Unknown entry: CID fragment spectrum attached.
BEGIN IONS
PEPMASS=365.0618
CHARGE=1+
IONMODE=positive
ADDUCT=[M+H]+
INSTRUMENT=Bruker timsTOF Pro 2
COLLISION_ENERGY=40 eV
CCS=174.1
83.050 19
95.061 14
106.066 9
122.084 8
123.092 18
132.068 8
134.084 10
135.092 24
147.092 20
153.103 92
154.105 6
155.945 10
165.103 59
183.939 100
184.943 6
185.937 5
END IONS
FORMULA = C15H17BrN4O2
SMILES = Cn1nccc1C1OCCC1CNC(=O)c1ccncc1Br
NAME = 3-bromo-N-{[(2R,3S)-2-(1-methyl-1H-pyrazol-5-yl)oxolan-3-yl]methyl}pyridine-4-carboxamide
